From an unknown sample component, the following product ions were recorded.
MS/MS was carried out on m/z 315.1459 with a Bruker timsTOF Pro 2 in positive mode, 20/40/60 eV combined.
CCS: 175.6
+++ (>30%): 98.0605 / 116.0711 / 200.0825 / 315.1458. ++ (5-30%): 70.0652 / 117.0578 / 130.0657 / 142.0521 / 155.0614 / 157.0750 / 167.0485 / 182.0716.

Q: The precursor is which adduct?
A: [M+H]+
Q: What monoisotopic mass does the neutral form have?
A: 314.1379
Q: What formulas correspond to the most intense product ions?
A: 200.0825 C11H10N3O+; 182.0716 C11H8N3+; 157.0750 C10H9N2+; 155.0614 C10H7N2+; 142.0521 C6H8NO3+; 116.0711 C5H10NO2+; 98.0605 C5H8NO+; 70.0652 C4H8N+
Q: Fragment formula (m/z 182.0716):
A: C11H8N3+
Q: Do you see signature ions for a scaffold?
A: 70.0652 = pyrrolinium (proline/pyrrolidine immonium)
Q: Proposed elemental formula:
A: C16H18N4O3
Q: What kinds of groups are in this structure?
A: carboxylic acid; urea; benzene ring; pyrrolidine; pyrazole
Q: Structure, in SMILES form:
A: Cn1cc(-c2ccccc2)c(NC(=O)N2CCC(C(=O)O)C2)n1
